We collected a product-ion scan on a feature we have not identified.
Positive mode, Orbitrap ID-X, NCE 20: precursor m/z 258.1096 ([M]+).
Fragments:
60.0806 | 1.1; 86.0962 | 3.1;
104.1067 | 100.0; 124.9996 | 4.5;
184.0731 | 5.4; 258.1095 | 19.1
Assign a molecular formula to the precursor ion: C8H21NO6P+. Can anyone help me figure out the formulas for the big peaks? 184.0731 C5H15NO4P+, 124.9996 C2H6O4P+, 104.1067 C5H14NO+, 86.0962 C5H12N+. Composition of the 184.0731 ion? C5H15NO4P+. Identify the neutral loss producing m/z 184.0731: C3H6O2. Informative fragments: 184.0731 = phosphocholine head group, 104.1067 = choline. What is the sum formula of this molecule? C8H21NO6P+. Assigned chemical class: Glycerophosphocholines. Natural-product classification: Fatty acids; Glycerophospholipids. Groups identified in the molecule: alcohol; quaternary ammonium; phosphate. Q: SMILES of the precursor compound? C[N+](C)(C)CCOP(=O)(O)OCC(O)CO. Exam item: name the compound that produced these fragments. Choline Alfoscerate. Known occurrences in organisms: Homo sapiens, Caenorhabditis elegans.
